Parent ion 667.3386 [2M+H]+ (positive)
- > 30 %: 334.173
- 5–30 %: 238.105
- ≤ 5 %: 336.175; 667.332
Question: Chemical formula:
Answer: C18H21F2N3O
Question: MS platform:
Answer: Bruker timsTOF Pro 2
Question: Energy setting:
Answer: 20 eV
Question: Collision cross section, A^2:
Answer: 242.5
